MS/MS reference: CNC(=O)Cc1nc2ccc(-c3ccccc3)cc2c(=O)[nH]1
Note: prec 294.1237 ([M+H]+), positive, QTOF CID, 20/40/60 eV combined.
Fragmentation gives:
# Major
205.077	206.060	208.077	235.088	263.082	294.124
# Moderate
151.055	178.066
